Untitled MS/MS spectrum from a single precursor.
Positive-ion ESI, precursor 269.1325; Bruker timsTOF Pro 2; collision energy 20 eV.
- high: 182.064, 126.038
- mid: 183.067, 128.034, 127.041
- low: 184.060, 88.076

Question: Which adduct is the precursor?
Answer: [M+H]+
Question: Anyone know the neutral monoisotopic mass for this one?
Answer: 268.1245
Question: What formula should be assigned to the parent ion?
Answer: C13H21N2O2S+
Question: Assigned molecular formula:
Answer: C13H20N2O2S
Question: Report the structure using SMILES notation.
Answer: C1COCCN1C(CNC(=O)CC)c1cccs1
